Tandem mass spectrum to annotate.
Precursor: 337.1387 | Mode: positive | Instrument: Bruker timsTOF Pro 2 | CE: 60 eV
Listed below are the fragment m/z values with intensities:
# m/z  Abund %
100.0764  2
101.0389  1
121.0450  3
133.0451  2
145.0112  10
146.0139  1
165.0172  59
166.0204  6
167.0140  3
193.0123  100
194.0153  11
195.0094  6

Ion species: [M+H]+
Identify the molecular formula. C17H21FN2O2S
Predicted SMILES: c1ccc2sc(C(=O)NCCCN3CCOCC3)c(C)c2c1F
